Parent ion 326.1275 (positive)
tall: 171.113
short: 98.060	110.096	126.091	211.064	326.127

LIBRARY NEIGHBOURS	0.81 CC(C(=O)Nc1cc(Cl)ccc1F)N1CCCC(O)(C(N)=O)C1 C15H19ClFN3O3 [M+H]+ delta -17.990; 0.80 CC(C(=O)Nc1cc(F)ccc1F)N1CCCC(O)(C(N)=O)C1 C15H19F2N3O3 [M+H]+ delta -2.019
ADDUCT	[M+H]+
FORMULA	C15H20ClN3O3
FRAGMENTS	171.113 C8H15N2O2+; 126.091 C7H12NO+
GROUPS	amide, alcohol, tertiary amine, benzene ring, piperidine, aryl chloride
SMILES	CC(C(=O)Nc1ccccc1Cl)N1CCC(O)(C(N)=O)CC1
NAME	1-{1-[(2-chlorophenyl)carbamoyl]ethyl}-4-hydroxypiperidine-4-carboxamide
INSTRUMENT	Orbitrap ID-X
COLLISION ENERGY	NCE 30
